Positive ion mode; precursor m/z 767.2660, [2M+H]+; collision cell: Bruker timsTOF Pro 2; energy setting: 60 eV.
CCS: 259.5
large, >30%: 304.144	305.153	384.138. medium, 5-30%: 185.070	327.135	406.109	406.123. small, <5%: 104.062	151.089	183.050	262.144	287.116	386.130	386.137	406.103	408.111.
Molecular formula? C20H21N3O3S. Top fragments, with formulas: 384.138 C20H22N3O3S+, 304.144 C19H18N3O+. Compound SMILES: c1(-n2nc(C(=O)NCc3ccc(CS(C)(=O)=O)cc3)cc2C)ccccc1.
